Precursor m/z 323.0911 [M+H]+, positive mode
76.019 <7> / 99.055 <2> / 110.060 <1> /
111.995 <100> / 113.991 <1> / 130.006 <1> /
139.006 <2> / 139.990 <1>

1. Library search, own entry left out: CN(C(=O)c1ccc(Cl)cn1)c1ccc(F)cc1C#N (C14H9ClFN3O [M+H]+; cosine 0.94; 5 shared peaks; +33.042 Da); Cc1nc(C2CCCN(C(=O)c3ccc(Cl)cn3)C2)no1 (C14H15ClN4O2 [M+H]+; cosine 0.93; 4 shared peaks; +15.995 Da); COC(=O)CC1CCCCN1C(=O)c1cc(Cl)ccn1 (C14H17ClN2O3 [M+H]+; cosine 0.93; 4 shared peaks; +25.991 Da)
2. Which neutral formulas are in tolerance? C14H15ClN4O3 (+1.7 ppm), C16H15FO6 (-4.5 ppm), C10H16F5N2O2P (-9.7 ppm); 83 CHNOPSFCl formulas within 10 ppm
3. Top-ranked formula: C14H15ClN4O3
4. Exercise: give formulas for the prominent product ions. 111.995 C5H3ClN+, 76.019 C5H2N+
5. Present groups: amide; pyridine; morpholine; aryl chloride
6. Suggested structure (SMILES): Cc1nnc(C2CN(C(=O)c3ccc(Cl)cn3)CC(C)O2)o1
7. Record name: (2R,6R)-4-(5-chloropyridine-2-carbonyl)-2-methyl-6-(5-methyl-1,3,4-oxadiazol-2-yl)morpholine
8. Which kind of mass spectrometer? Bruker timsTOF Pro 2
9. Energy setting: 60 eV
10. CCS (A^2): 167.6
